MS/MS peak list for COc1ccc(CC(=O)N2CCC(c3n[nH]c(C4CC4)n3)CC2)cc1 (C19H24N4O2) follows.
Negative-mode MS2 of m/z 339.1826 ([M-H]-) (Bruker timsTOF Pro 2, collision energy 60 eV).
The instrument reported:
BIG PEAKS (30-100%)	191.131,134.072
MID-SIZE PEAKS (5-30%)	189.114,161.083,160.088,147.080,121.064
SMALL PEAKS (0-5%)	148.088
CCS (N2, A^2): 191.8
